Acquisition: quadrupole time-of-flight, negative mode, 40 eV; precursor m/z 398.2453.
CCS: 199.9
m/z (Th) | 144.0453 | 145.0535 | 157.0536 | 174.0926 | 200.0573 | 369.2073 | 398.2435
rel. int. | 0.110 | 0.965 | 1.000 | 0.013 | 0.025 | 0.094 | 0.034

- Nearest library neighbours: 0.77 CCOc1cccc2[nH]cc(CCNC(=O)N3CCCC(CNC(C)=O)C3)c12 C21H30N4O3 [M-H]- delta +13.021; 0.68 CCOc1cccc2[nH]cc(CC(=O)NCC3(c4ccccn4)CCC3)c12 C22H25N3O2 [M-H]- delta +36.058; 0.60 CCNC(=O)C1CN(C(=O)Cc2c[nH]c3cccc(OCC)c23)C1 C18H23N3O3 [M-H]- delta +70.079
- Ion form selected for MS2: [M-H]-
- Mass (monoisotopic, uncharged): 399.2522
- Which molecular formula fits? C23H33N3O3
- Structure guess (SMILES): CCOc1cccc2[nH]cc(CCNC(=O)N3CCC(OC4CCCC4)CC3)c12
